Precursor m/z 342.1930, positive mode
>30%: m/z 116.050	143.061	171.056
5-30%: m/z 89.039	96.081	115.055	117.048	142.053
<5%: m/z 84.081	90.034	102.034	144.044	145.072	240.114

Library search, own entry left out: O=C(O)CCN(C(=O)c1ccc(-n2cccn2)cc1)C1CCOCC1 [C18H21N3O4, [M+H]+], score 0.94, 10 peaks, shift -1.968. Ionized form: [M+H]+. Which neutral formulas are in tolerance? C18H23N5O2 (+1.6 ppm), C15H24FN5O3 (-1.7 ppm), C10H27N7O4S (+3.5 ppm), C13H24ClN9 (+4.1 ppm), C13H21F2N9 (-9.0 ppm); 32 CHNOPSFCl formulas within 10 ppm. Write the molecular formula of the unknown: C18H23N5O2. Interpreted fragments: 171.056 C10H7N2O+, 143.061 C9H7N2+, 116.050 C8H6N+. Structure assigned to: N-{1-[(methylcarbamoyl)methyl]piperidin-4-yl}-4-(1H-pyrazol-1-yl)benzamide. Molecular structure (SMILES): CNC(=O)CN1CCC(NC(=O)c2ccc(-n3cccn3)cc2)CC1. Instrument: Bruker timsTOF Pro 2. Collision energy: 60 eV. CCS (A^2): 189.9.
